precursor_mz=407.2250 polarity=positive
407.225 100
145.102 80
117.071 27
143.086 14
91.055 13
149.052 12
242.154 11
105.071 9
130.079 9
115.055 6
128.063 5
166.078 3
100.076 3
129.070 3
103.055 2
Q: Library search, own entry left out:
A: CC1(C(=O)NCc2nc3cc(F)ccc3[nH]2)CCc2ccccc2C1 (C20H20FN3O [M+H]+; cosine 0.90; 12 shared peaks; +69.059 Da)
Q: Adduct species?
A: [M+H]+
Q: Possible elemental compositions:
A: C17H33F3O7 (-0.3 ppm), C18H35ClN4O2S (+2.0 ppm), C24H27FN4O (+2.1 ppm), C18H34F4O3S (+3.1 ppm), C16H34ClF3N4S (+8.0 ppm); 79 CHNOPSFCl formulas within 10 ppm
Q: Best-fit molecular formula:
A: C24H27FN4O
Q: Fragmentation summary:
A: 242.154 C16H20NO+; 166.078 C8H9FN3+; 149.052 C8H6FN2+; 100.076 C5H10NO+
Q: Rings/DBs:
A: 13
Q: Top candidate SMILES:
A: Fc1ccc2[nH]c(CNC(=O)C3CCN(CC4CCCc5ccccc54)C3)nc2c1
Q: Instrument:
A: Bruker timsTOF Pro 2
Q: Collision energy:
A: stepped 20/40/60 eV
Q: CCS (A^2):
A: 198.2
